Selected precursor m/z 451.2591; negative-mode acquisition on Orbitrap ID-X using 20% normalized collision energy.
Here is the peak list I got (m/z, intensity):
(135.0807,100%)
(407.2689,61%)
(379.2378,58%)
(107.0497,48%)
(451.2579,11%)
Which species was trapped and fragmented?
[M-H]-
Formula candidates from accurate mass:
C21H37N6O3P (-0.2 ppm), C22H37ClN6O2 (-0.6 ppm), C27H36N2O4 (-2.5 ppm), C20H42ClN4O3P (-4.3 ppm), C20H36ClF3N6 (+4.8 ppm); 44 CHNOPSFCl formulas within 5 ppm
Formula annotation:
C27H36N2O4
Key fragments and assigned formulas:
407.2689 C26H35N2O2-, 379.2378 C24H31N2O2-, 135.0807 C9H11O-, 107.0497 C7H7O-
Double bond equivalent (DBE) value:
11
Chemical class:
Piperidines / Phenylpiperidines
From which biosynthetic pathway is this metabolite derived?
Terpenoids; Diterpenoids; Abietane diterpenoids
What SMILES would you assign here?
CCOc1cc(CC(=O)NC(CC(C)C)c2ccccc2N2CCCCC2)ccc1C(=O)O
Compound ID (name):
Repaglinide
Anyone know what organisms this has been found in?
Salvia regla
